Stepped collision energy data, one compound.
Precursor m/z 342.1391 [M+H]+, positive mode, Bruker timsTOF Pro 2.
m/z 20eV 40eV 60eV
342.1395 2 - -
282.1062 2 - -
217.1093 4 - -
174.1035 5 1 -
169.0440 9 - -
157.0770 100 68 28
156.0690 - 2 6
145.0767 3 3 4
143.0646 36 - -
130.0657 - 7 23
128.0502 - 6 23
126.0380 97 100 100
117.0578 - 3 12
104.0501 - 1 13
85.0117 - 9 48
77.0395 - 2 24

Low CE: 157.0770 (C10H9N2+) most intense. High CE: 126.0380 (C6H8NS+) most intense.
Assigned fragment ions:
157.0770 C10H9N2+; 143.0646 C6H11N2S+; 128.0502 C9H6N+; 126.0380 C6H8NS+; 77.0395 C6H5+
What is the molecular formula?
C17H19N5OS
Output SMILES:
Cc1nc(C(C)NC(=O)NCc2cnn(-c3ccccc3)c2)cs1
